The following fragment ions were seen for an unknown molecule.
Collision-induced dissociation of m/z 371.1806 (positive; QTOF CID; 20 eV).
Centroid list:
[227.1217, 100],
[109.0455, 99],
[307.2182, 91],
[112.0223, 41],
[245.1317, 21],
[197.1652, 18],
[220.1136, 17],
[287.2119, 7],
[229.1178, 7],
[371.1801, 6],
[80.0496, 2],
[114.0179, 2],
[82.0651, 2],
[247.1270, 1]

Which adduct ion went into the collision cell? [M+H]+
MolecularFormula: C18H27FN2O3S
Translate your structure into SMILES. CC(C)C(C)NC(=O)C1CCN(S(=O)(=O)Cc2ccc(F)cc2)CC1
